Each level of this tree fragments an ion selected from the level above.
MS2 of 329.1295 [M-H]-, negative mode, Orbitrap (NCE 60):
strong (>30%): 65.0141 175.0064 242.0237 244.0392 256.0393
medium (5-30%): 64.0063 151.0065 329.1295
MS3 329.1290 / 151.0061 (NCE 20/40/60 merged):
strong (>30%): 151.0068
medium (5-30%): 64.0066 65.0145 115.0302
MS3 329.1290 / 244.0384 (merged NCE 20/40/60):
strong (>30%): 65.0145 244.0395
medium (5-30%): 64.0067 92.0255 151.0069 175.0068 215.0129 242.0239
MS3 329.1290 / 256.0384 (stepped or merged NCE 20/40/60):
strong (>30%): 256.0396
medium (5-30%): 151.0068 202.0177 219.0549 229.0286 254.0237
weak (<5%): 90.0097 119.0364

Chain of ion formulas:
C16H18ClN6-, minus C5H11N gives C11H7ClN5-
C16H18ClN6-, minus C4H11N gives C12H7ClN5-
Formula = C16H19ClN6
Smiles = CN(C)CCCNc1ncnc2c1cnn2-c1ccc(Cl)cc1
